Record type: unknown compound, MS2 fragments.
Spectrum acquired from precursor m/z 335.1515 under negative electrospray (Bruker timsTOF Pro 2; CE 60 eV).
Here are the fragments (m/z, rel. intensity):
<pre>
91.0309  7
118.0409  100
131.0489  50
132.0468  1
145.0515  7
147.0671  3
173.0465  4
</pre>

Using [M-H]-, the arithmetic 335.1515 + 1.0073 gives 336.1588 Da for M.
Formula: C19H20N4O2, +0.4 ppm, RDBE 12 (one of 44 candidates at 10 ppm).
Peak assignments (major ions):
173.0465 C8H5N4O-, loss of C11H14O
145.0515 C7H5N4-, loss of C12H14O2
131.0489 C9H7O-, loss of C10H12N4O
118.0409 C6H4N3-, loss of C13H15NO2
Fragment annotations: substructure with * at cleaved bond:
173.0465 *C(=O)NCc1nc2cccnc2[nH]1
145.0515 *NCc1nc2cccnc2[nH]1
118.0409 *c1nc2cccnc2[nH]1
Structure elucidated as O=C(NCc1nc2cccnc2[nH]1)C1(c2ccccc2)CCOCC1; its formula is C19H20N4O2.
